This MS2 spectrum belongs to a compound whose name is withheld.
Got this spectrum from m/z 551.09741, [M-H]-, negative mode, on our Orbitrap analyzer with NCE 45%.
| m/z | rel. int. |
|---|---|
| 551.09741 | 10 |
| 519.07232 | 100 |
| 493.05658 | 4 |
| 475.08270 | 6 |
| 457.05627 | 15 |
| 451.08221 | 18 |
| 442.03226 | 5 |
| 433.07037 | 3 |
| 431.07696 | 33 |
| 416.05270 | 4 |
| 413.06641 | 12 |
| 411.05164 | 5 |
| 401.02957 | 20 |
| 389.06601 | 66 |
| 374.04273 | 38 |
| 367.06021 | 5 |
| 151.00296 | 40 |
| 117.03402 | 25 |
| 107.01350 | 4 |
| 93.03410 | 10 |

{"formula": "C31H20O10", "name": "Bilobetin", "smiles": "COc1ccc(-c2cc(=O)c3c(O)cc(O)cc3o2)cc1-c1c(O)cc(O)c2c(=O)cc(-c3ccc(O)cc3)oc12"}
